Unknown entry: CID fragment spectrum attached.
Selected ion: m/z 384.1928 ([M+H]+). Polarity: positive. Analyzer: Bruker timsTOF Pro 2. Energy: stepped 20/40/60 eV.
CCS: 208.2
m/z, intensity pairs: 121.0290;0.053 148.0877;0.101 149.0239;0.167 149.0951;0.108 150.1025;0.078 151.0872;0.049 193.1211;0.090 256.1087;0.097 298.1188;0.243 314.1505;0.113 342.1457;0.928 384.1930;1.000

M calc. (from [M+H]+): 384.1928 - 1.0073 = 383.1855 Da
Within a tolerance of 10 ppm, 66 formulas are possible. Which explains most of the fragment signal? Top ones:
C14H25N9O2S +0.9 ppm, 95%
C21H25N3O4 +2.7 ppm, 100%
C19H27F2N3OS +3.2 ppm, 97%
C16H26ClN7O2 +4.9 ppm, 95%
C15H26N7O3P +5.3 ppm, 95%
Result: C21H25N3O4 (+2.7 ppm, RDBE 11). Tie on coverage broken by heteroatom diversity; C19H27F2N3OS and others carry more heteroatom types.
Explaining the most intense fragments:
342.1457 C18H20N3O4+, loss of C3H6
314.1505 C17H20N3O3+, loss of C4H6O
298.1188 C16H16N3O3+, loss of C5H10O
256.1087 C14H14N3O2+, loss of C7H12O2
150.1025 C8H12N3+, loss of C13H14O4
149.0951 C10H13O+, loss of C11H13N3O3
149.0239 C8H5O3+, loss of C13H21N3O
148.0877 C8H10N3+, loss of C13H16O4
121.0290 C7H5O2+, loss of C14H21N3O2
Thus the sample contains 3-methoxy-N-[2-methyl-6-(morpholin-4-yl)pyridin-3-yl]-4-(prop-2-en-1-yloxy)benzamide (C21H25N3O4), drawn as C=CCOc1ccc(C(=O)Nc2ccc(N3CCOCC3)nc2C)cc1OC.
